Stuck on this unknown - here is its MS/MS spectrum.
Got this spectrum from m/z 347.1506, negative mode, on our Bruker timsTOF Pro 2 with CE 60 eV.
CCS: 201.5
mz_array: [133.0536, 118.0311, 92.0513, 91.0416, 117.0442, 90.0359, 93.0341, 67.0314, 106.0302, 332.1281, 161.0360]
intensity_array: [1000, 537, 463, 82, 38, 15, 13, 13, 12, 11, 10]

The [M-H]- assignment implies a neutral mass of 347.1506 + 1.0073 = 348.1579 Da.
Elemental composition C20H20N4O2 (-2.2 ppm, RDBE 13), picked from 61 formulas within 10 ppm.
Given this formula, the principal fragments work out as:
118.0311 C7H4NO-, loss of C13H15N3O
117.0442 C7H5N2-, loss of C13H14N2O2
92.0513 C6H6N-, loss of C14H13N3O2
91.0416 C6H5N-, loss of C14H14N3O2
Rough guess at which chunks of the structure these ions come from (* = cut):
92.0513 *Nc1ccc(*)cc1
91.0416 *Nc1ccc(*)cc1
Structure: CC(=O)Nc1ccc(C(=O)NC(C)c2ccc(-n3ccnc3)cc2)cc1 (C20H20N4O2).
